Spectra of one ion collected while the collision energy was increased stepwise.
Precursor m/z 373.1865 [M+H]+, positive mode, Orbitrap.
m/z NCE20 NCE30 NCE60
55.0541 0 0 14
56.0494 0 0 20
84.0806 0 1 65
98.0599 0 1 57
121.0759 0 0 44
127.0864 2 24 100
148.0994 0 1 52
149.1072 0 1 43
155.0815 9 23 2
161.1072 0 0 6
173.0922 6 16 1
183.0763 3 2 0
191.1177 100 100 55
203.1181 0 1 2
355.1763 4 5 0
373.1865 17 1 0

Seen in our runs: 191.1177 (C11H15N2O+) tops the low-energy scan, 127.0864 (C6H11N2O+) tops the high-energy scan.
Fragments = 191.1177 C11H15N2O+, 155.0815 C7H11N2O2+, 149.1072 C9H13N2+, 148.0994 C9H12N2+, 127.0864 C6H11N2O+, 121.0759 C7H9N2+, 98.0599 C5H8NO+, 84.0806 C5H10N+
Formula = C19H24N4O4
Smiles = CCC1(C)NC(=O)N(CC(=O)Nc2ccc3c(c2)CCCN3C(C)=O)C1=O
